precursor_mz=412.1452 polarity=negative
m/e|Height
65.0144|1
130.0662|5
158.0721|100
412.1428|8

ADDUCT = [M-H]-
NEUTRAL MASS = 413.1522
FORMULA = C20H23N5O3S
PRECURSOR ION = C20H22N5O3S-
SMILES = Cc1cc(-c2cccnc2)nn1CCNC(=O)c1ccc(S(=O)(=O)N(C)C)cc1
INSTRUMENT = Orbitrap ID-X, MSn scans merged into one pseudo-MS2
COLLISION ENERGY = stepped or merged NCE 20/30/40/45/60
